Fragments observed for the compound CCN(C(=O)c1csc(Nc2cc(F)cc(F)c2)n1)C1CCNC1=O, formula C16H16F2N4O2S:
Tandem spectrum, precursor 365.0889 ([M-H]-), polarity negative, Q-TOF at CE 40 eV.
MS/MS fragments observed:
HIGH [over 30%]	153.027
MID [5 to 30%]	128.031	169.988	211.998	177.027	365.087	281.044	211.014	282.051	113.014
LOW [up to 5%]	322.082	276.094	152.032	259.057	239.010	293.045
CCS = 179.2
